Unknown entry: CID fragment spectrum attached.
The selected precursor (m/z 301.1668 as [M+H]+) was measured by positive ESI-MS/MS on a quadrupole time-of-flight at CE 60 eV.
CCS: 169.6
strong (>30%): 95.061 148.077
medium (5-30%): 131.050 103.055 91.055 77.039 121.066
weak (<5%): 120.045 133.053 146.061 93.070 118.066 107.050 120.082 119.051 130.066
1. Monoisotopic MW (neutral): 300.1586
2. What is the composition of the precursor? C16H21N4O2+
3. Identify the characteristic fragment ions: 91.055 = benzyl/tropylium; 77.039 = phenyl
4. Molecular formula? C16H20N4O2
5. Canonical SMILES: O=C(C1NCCOc2ccccc21)N(C)Cc1cnn(C)c1
